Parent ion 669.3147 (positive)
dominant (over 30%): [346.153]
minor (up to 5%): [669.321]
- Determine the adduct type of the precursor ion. [2M+Na]+
- What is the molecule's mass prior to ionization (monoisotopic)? 323.1634
- What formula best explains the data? C19H21N3O2
- Major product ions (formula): 346.153 C19H21N3NaO2+
- Which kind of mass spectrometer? Bruker timsTOF Pro 2
- Energy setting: 20 eV
- Collision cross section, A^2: 294.1
